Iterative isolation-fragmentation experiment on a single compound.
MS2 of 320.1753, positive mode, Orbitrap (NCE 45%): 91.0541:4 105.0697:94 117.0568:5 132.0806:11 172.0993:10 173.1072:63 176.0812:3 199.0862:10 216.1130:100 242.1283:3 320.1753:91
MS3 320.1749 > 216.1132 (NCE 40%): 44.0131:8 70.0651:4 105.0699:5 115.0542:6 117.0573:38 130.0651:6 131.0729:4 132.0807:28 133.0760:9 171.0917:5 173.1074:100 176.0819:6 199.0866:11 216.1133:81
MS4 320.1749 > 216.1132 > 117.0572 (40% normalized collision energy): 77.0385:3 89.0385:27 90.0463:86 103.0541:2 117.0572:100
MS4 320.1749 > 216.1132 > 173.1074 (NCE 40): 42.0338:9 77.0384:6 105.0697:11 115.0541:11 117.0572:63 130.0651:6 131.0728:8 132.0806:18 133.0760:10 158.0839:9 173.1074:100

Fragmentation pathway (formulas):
C20H22N3O+ -(C8H8)-> C12H14N3O+ -(C4H7N2O)-> C8H7N+
C20H22N3O+ -(C8H8)-> C12H14N3O+ -(CHNO)-> C11H13N2+
ADDUCT	[M+H]+
FORMULA	C20H21N3O
SMILES	N(C(=O)c1ccc(-n2nc(C)cc2C)cc1)C(C)c1ccccc1
